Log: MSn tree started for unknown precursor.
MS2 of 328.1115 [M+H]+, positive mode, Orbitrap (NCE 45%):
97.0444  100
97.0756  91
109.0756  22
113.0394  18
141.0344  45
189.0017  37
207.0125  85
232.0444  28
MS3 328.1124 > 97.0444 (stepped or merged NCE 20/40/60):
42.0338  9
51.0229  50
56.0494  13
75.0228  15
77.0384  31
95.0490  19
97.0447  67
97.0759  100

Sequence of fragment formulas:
C14H19FN3O3S+ -(C8H13N3O3S)-> C6H6F+
Q: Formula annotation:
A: C14H18FN3O3S
Q: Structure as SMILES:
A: COc1ccc(F)cc1S(=O)(=O)NCCn1nc(C)cc1C
